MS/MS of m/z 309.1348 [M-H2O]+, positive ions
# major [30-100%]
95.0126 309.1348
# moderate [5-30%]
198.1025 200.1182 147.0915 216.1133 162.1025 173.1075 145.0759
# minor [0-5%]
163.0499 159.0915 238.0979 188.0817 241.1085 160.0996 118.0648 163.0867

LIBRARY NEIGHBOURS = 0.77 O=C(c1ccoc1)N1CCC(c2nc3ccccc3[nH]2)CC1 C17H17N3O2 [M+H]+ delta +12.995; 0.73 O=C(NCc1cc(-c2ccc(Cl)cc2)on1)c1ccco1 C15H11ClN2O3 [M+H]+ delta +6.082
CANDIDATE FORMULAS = C13H22N5O3P (-0.3 ppm), C9H23Cl2N9 (+1.7 ppm), C10H20F3N7S (+1.9 ppm), C17H23F2NOS (-2.8 ppm), C19H21NO4 (-3.5 ppm); 20 CHNOPSFCl formulas within 5 ppm
FORMULA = C19H21NO4
FRAGMENTS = 216.1133 C14H16O2+, 95.0126 C5H3O2+
INSTRUMENT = Orbitrap ID-X
COLLISION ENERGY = NCE 45
